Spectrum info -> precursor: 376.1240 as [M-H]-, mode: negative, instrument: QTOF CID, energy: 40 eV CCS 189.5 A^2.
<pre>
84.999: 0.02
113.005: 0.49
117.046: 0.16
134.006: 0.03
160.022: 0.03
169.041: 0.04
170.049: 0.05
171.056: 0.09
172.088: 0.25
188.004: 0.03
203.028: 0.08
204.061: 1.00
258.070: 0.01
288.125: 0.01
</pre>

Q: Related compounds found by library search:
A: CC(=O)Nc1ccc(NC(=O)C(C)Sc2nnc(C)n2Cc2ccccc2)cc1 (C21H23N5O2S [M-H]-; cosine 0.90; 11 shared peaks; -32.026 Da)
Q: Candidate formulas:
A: C20H19N5OS (+0.7 ppm), C16H24FNO6S (+1.2 ppm), C13H22F3NO8 (+4.0 ppm), C14H27ClF2NO4P (-5.7 ppm), C22H17F2N3O (-7.1 ppm); 99 CHNOPSFCl formulas within 10 ppm
Q: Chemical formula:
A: C20H19N5OS
Q: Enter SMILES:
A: Cc1nnc(SC(C)C(=O)Nc2cccc(C#N)c2)n1Cc1ccccc1
Q: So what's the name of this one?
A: 2-[(4-benzyl-5-methyl-4H-1,2,4-triazol-3-yl)sulfanyl]-N-(3-cyanophenyl)propanamide
